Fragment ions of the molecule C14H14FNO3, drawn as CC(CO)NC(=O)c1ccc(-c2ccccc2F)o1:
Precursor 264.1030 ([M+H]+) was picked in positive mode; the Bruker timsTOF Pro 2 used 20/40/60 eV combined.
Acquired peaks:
{m/z 83.0299, Int. 27; m/z 107.0299, Int. 38; m/z 133.0459, Int. 1000; m/z 189.0359, Int. 840; m/z 246.0935, Int. 31; m/z 264.1035, Int. 68}
